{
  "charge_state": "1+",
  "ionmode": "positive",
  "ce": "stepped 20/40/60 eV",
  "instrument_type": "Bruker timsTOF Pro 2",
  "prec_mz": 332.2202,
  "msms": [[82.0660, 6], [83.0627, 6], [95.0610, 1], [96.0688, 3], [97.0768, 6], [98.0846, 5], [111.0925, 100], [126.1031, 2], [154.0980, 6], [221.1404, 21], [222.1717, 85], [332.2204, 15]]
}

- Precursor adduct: [M+H]+
- Which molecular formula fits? C16H25N7O
- What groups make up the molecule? tertiary amine; piperazine
- Structure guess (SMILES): CCc1nnc(CN2CCN(C)C(c3nc(C4CC4)no3)C2)n1C
